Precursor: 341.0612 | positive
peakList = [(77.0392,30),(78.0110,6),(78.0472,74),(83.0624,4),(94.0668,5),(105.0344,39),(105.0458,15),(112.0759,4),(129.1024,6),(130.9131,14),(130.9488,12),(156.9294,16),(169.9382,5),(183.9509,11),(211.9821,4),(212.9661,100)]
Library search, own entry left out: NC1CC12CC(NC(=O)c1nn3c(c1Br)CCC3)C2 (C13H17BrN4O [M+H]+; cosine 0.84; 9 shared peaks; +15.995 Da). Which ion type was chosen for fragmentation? [M+H]+. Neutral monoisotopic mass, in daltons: 340.0535. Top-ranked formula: C13H17BrN4O2. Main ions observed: 212.9661 C7H6BrN2O+, 211.9821 C7H7BrN3+, 183.9509 C5H3BrN3+, 129.1024 C6H13N2O+, 105.0458 C6H5N2+, 94.0668 C6H8N+, 78.0472 C6H6+, 77.0392 C6H5+. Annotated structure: O=C(c1[nH]nc(C2CC2)c1Br)N1CCOC2CNCC21. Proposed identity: 5-[(4aR,7aS)-octahydropyrrolo[3,4-b][1,4]oxazine-4-carbonyl]-4-bromo-3-cyclopropyl-1H-pyrazole. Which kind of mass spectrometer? Bruker timsTOF Pro 2. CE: 60 eV. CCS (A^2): 170.6.
